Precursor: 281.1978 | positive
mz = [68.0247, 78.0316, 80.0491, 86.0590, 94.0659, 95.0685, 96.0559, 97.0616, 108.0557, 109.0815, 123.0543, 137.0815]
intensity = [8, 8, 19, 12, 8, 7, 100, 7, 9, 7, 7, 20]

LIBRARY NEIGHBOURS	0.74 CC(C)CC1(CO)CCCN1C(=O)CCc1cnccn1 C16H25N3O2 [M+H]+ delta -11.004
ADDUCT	[M+H]+
FORMULA	C14H24N4O2
FRAGMENTS	137.0815 C6H9N4+, 108.0557 C5H6N3+, 96.0559 C4H6N3+, 86.0590 C4H8NO+, 80.0491 C5H6N+
SMILES	OC(COC)CN1CCc2nnn(C3CC(C)C3)c2C1
INSTRUMENT	Bruker timsTOF Pro 2
COLLISION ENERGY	60 eV
CCS	170.5
